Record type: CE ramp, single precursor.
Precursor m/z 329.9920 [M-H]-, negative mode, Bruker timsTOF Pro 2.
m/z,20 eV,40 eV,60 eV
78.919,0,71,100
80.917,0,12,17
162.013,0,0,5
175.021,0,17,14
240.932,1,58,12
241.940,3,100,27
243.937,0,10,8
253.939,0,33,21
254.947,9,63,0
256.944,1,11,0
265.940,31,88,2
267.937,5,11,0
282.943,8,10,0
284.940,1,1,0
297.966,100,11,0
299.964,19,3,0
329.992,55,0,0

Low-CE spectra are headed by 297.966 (C10H9BrN3OS-); high-CE spectra are headed by 78.919 (Br-).
1. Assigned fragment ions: 297.966 C10H9BrN3OS-, 265.940 C9H5BrN3S-, 253.939 C8H5BrN3S-, 241.940 C7H5BrN3S-, 78.919 Br-
2. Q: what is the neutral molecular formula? C11H14BrN3O2S
3. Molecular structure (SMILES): C(Sc1nc2cc(Br)c(C)nc2[nH]1)C(OC)OC
